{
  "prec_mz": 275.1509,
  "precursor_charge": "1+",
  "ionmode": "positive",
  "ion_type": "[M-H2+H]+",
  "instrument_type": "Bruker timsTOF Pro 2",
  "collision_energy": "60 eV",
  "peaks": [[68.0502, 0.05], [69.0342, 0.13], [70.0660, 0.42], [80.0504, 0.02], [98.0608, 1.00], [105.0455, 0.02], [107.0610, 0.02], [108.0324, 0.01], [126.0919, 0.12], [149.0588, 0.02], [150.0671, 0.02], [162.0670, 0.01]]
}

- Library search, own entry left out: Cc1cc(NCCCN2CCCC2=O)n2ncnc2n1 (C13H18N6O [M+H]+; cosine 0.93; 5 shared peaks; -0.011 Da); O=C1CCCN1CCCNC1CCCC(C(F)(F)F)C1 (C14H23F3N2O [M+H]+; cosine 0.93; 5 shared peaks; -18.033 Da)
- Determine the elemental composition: C14H20N4O2
- Fragment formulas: 98.0608 C5H8NO+; 70.0660 C4H8N+; 69.0342 C4H5O+
- To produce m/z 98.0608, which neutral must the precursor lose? C9H11N3O
- Is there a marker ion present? 70.0660 = pyrrolinium (proline/pyrrolidine immonium)
- Propose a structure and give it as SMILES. Cc1nc(O)c2c(n1)CN(CCCN1CCCC1=O)C2
